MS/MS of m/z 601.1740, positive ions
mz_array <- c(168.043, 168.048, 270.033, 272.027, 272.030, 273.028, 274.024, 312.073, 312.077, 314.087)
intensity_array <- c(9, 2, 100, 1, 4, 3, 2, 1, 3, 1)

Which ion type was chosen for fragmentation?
[2M+Na]+
Candidate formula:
C11H19N3O2S2
Proposed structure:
c1(SCC(=O)N(CC)CC)nnc(OC(C)C)s1
Which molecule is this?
N,N-diethyl-2-{[5-(propan-2-yloxy)-1,3,4-thiadiazol-2-yl]sulfanyl}acetamide
MS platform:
Bruker timsTOF Pro 2
CE:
60 eV
Collision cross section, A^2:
236.4
